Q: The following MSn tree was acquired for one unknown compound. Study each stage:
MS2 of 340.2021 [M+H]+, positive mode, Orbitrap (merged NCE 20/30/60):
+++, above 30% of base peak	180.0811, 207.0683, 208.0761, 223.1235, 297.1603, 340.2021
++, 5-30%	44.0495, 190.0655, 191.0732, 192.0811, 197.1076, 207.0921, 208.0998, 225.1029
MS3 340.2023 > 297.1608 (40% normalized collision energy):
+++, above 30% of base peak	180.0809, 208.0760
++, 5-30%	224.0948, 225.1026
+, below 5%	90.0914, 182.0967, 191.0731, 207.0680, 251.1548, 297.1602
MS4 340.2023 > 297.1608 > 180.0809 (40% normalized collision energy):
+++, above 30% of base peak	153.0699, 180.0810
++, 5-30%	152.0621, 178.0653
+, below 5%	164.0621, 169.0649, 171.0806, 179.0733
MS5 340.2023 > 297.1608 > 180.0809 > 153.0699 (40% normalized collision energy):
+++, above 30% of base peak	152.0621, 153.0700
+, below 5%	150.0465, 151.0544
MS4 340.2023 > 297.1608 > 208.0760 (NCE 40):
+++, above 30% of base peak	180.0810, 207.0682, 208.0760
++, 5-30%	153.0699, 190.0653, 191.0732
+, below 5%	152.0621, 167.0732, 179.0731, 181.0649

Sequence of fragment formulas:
C20H26N3O2+ -(C2H5N)-> C18H21N2O2+ -(C5H11NO2)-> C13H10N+ -(CHN)-> C12H9+
C20H26N3O2+ -(C2H5N)-> C18H21N2O2+ -(C4H11NO)-> C14H10NO+
1. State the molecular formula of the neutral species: C20H25N3O2
2. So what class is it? Ergoline and derivatives / Lysergic acids and derivatives
3. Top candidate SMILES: CCC(CO)NC(=O)C1C=C2c3cccc4[nH]cc(c34)CC2N(C)C1
4. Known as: methylergonovine
